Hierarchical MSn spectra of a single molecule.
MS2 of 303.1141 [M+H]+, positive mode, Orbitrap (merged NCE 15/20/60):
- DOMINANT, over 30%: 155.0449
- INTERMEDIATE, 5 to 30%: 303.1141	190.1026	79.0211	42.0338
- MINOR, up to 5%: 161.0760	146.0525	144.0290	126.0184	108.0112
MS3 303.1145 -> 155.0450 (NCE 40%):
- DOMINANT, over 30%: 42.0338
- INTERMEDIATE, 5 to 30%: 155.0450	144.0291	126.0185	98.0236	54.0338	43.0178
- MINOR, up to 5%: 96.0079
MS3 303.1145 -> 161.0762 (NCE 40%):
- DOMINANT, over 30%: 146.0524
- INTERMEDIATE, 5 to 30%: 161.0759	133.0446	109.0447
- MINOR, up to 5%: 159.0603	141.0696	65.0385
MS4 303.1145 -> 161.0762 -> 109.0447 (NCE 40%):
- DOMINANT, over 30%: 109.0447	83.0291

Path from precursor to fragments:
C16H16FN2O3+ -(C10H9F)-> C6H7N2O3+
C16H16FN2O3+ -(C5H6N2O3)-> C11H10F+ -(C4H4)-> C7H6F+
- what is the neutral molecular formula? C16H15FN2O3
- Candidate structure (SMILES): O=C(O)c1coc(CN2CC=C(c3ccc(F)cc3)CC2)n1
